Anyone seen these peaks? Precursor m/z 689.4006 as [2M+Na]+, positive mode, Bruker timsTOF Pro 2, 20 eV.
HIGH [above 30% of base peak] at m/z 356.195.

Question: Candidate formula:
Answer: C18H27N3O3
